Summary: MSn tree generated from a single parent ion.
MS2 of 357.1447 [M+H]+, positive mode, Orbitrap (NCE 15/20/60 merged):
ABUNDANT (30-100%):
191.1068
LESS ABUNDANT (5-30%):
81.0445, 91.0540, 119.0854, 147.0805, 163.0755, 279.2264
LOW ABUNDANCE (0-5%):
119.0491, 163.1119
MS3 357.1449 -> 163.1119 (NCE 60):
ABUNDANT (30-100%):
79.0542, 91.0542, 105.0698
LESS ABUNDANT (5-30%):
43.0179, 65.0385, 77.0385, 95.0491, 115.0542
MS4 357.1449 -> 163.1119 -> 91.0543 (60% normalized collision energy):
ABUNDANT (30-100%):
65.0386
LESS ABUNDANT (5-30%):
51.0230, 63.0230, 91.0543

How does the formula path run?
C19H21N2O5+ -(C8H6N2O4)-> C11H15O+ -(C4H8O)-> C7H7+
Formula: C19H20N2O5
Smiles: c1cc(C(=O)O)nc(C(=O)NCc2cc3c(cc2OCC)CC(C)O3)c1
